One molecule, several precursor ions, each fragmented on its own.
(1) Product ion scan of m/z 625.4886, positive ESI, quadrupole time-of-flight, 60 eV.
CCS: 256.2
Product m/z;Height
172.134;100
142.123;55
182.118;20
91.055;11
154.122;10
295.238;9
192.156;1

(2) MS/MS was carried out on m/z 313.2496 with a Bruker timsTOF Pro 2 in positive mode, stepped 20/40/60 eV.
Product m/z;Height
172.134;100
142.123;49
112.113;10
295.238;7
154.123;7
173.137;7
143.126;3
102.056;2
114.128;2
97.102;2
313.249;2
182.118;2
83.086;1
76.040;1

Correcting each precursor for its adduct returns 312.2407 from 625.4886 as [2M+H]+, 312.2423 from 313.2496 as [M+H]+.
Elemental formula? C17H32N2O3. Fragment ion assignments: from the [M+H]+ precursor, 295.238 C17H31N2O2+, 172.134 C9H18NO2+, 154.123 C9H16NO+, 142.123 C8H16NO+, 112.113 C7H14N+. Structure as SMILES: O=C(CC(CN)CC(C)C)OCC(=O)N1C(C)CCCC1C. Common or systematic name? 2-(2,6-dimethylpiperidin-1-yl)-2-oxoethyl (3S)-3-(aminomethyl)-5-methylhexanoate.
